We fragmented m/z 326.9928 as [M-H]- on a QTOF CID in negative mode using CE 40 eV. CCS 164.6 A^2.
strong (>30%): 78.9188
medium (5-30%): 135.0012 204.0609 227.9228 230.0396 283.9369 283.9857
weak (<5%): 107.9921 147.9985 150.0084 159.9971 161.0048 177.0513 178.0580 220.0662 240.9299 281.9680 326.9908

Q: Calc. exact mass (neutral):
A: 327.9993
Q: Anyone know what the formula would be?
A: C11H13BrN4OS
Q: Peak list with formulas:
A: 283.9857 C10H11BrN3S-, 283.9369 C8H5BrN4OS-, 227.9228 C6H3BrN3S-, 135.0012 C6H3N2S-, 78.9188 Br-
Q: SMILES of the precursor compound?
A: C(Nc1ncnc2cc(Br)sc12)(C(N)=O)C(C)C
Q: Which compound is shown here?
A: (2S)-2-({6-bromothieno[3,2-d]pyrimidin-4-yl}amino)-3-methylbutanamide
